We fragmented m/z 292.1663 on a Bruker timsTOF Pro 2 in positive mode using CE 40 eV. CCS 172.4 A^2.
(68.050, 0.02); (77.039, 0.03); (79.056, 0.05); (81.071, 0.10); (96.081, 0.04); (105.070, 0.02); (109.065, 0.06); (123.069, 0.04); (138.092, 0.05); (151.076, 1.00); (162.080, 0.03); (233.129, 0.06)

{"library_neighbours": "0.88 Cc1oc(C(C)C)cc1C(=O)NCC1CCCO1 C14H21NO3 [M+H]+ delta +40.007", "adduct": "[M+H]+", "neutral_mass": "291.1583", "formula": "C15H21N3O3", "smiles": "CC(=O)NC(C)(C)c1noc(-c2cc(C(C)C)oc2C)n1"}
